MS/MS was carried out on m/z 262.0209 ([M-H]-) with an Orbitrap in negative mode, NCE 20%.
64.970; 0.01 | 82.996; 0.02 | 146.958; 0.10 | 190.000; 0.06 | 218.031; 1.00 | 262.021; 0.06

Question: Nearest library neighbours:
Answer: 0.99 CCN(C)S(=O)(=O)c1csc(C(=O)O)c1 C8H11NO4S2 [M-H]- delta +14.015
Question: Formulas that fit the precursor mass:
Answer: C11H12Cl2FNO (+0.7 ppm), C6H9ClF3N3O3 (-1.1 ppm), C9H13NO4S2 (-1.6 ppm), C9H8ClF2N3O2 (+3.3 ppm); 16 CHNOPSFCl formulas within 5 ppm
Question: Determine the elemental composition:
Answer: C9H13NO4S2
Question: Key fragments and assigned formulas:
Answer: 218.031 C8H12NO2S2-; 190.000 C6H8NO2S2-; 146.958 C4H3O2S2-
Question: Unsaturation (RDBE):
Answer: 4
Question: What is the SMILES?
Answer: CCN(CC)S(=O)(=O)c1csc(C(=O)O)c1
